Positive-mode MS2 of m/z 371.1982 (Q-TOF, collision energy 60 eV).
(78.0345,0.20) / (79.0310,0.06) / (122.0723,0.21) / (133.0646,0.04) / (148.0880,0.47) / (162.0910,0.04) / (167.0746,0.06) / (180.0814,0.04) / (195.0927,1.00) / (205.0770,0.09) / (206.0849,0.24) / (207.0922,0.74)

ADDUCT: [M+H]+
NEUTRAL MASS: 370.1906
CANDIDATE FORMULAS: C22H22N6 (+0.9 ppm), C16H29F3N2O2S (+2.0 ppm), C14H26N8O2S (+2.6 ppm), C16H24F2N6O2 (-5.3 ppm); 63 CHNOPSFCl formulas within 10 ppm
FORMULA: C22H22N6
FRAGMENTS: 207.0922 C14H11N2+, 206.0849 C14H10N2+, 195.0927 C13H11N2+, 148.0880 C8H10N3+, 122.0723 C6H8N3+
SMILES: c1ccc(-c2nc3ccccn3c2CN2CCN(c3ncccn3)CC2)cc1
